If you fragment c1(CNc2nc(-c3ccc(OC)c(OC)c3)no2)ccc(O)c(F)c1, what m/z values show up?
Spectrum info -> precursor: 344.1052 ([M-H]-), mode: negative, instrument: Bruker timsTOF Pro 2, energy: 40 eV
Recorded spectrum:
105.0346 29 C7H5O-
119.0246 26
133.0167 23
136.0193 8
147.0192 100
161.0352 7 C8H5N2O2-
165.0468 18
190.0250 7
205.0492 12
286.0634 15 C14H9FN3O3-
314.0581 33 C15H9FN3O4-
328.0753 13 C16H11FN3O4-
Ion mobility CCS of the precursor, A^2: 287.9
